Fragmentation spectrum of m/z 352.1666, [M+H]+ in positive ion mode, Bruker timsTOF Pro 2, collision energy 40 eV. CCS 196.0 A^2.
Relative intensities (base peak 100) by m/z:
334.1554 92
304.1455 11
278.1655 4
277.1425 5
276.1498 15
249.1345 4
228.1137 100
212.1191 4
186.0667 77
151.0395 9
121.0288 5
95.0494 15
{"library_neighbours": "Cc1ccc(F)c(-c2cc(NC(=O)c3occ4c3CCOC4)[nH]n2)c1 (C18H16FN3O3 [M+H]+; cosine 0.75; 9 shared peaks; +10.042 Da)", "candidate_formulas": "C13H26F4NO3P (+1.9 ppm), C20H21N3O3 (+2.9 ppm), C20H24ClF2N (+7.9 ppm), C10H25N9OS2 (-8.6 ppm); 52 CHNOPSFCl formulas within 10 ppm", "formula": "C20H21N3O3", "fragments": "334.1554 C20H20N3O2+; 276.1498 C18H18N3+; 228.1137 C13H14N3O+; 186.0667 C10H8N3O+; 95.0494 C6H7O+", "smiles": "CCCc1ccc(-c2cc(NC(=O)c3occ4c3CCOC4)[nH]n2)cc1", "name": "N-[3-(4-propylphenyl)-1H-pyrazol-5-yl]-4H,6H,7H-furo[3,4-c]pyran-1-carboxamide"}
